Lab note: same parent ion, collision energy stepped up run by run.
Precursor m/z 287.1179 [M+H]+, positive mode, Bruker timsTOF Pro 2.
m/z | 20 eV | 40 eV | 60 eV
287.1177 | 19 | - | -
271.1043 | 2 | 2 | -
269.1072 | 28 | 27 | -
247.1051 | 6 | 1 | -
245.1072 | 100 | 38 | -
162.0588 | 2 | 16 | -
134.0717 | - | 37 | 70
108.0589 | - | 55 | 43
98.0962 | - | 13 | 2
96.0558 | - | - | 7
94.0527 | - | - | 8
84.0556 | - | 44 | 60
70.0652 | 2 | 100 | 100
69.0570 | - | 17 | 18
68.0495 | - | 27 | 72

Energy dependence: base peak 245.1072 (C9H17N4O2S+) at low CE -> 70.0652 (C4H8N+) at high CE.
Question: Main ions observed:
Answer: 269.1072 C11H17N4O2S+, 245.1072 C9H17N4O2S+, 162.0588 C6H12NO2S+, 134.0717 C7H8N3+, 84.0556 C3H6N3+, 70.0652 C4H8N+, 69.0570 C4H7N+, 68.0495 C4H6N+
Question: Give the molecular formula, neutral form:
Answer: C11H18N4O3S
Question: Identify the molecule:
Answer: N-{1-[1-(ethanesulfonyl)pyrrolidin-3-yl]-1H-pyrazol-3-yl}acetamide
Question: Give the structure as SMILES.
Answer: n1(C2CCN(S(=O)(=O)CC)C2)ccc(NC(C)=O)n1
